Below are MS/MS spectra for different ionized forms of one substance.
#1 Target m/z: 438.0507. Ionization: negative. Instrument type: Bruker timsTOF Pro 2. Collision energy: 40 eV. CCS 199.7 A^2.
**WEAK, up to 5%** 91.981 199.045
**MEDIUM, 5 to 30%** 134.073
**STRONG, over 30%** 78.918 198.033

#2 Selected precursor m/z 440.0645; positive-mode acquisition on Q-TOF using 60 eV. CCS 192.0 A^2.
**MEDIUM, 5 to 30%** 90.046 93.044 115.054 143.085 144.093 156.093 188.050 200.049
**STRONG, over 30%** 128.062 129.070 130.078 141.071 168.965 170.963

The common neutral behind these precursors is 439.0580 from 438.0507 as [M-H]-, 439.0572 from 440.0645 as [M+H]+.
FORMULA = C18H22BrN3O3S
FRAGMENTS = from the [M+H]+ precursor, 168.965 C7H6Br+, 144.093 C11H12+, 141.071 C11H9+, 130.078 C10H10+, 129.070 C10H9+
SMILES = C1CC(CNc2ccc(S(=O)(=O)NC)cn2)(c2cccc(Br)c2)CCO1
